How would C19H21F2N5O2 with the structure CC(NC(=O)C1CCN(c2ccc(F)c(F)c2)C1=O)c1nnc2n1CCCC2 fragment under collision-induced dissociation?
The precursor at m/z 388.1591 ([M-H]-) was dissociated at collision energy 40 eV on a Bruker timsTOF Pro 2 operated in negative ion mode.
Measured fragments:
# peak_mz | Intensity
196.058 | 100
168.063 | 98
152.031 | 19
388.160 | 16
113.020 | 12
203.130 | 11
128.031 | 9
122.071 | 9
166.047 | 5
221.090 | 3
80.051 | 3
178.047 | 3
195.073 | 3
194.042 | 2
CCS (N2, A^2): 194.9
